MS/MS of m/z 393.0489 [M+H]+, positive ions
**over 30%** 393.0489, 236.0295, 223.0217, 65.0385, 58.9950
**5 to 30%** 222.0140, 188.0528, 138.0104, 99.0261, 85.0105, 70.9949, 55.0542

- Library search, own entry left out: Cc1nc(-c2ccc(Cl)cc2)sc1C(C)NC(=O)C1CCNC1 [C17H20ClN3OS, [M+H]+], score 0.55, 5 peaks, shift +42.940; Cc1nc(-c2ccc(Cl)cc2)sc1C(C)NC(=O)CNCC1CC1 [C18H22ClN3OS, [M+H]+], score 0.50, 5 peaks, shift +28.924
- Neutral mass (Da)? 392.0420
- Candidate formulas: C13H10Cl2N10O (0.0 ppm), C10H18ClF4O7P (+0.4 ppm), C18H17ClN2O2S2 (-1.0 ppm), C14H20Cl2F2O4S (-2.9 ppm); 118 CHNOPSFCl formulas within 5 ppm
- So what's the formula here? C18H17ClN2O2S2
- Assign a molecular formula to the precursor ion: C18H18ClN2O2S2+
- Can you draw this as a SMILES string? Cc1nc(-c2ccc(Cl)cc2)sc1CCNS(=O)(=O)c1ccccc1
- MS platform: Orbitrap ID-X, MSn scans merged into one pseudo-MS2
- Collision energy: merged NCE 20/40/45/60
